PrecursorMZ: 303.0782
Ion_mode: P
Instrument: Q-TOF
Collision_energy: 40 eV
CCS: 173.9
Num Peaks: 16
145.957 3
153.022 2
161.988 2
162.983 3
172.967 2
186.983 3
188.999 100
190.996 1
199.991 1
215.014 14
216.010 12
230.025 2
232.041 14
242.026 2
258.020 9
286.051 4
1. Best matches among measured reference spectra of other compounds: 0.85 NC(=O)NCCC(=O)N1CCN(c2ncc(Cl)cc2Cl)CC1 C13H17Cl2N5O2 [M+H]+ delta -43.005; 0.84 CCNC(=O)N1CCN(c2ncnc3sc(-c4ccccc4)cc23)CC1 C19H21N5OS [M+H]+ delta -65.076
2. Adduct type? [M+H]+
3. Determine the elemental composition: C12H16Cl2N4O
4. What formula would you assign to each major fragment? 258.020 C10H10Cl2N3O+; 232.041 C9H12Cl2N3+; 216.010 C8H8Cl2N3+; 215.014 C9H9Cl2N2+; 188.999 C7H7Cl2N2+
5. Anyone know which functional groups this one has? amide, primary amine, pyridine, piperazine, aryl chloride
6. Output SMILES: NCCC(=O)N1CCN(c2ncc(Cl)cc2Cl)CC1
